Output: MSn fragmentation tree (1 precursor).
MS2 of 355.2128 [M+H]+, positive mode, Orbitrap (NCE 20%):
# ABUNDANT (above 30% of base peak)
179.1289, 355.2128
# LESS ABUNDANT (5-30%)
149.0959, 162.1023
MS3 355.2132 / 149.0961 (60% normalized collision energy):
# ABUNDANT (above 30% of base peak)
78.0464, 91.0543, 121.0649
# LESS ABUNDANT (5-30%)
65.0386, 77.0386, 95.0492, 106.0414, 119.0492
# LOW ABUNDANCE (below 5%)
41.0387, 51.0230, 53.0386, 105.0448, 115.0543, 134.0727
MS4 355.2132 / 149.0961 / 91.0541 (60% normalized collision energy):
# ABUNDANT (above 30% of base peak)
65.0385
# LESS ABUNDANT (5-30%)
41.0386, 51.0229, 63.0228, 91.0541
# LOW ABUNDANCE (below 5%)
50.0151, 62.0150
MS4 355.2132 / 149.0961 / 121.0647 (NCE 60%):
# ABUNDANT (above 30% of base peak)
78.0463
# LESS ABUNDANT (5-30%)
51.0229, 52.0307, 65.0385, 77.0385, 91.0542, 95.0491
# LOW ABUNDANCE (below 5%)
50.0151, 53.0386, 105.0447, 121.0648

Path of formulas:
C20H27N4O2+, minus C10H14N4O gives C10H13O+, minus C3H6O gives C7H7+
C20H27N4O2+, minus C10H14N4O gives C10H13O+, minus C2H4 gives C8H9O+
Molecular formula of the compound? C20H26N4O2. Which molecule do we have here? 2-(4-methoxyphenyl)-N-[1-(pyridazin-3-yl)piperidin-3-yl]butanamide. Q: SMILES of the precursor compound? CCC(C(=O)NC1CCCN(c2cccnn2)C1)c1ccc(OC)cc1.
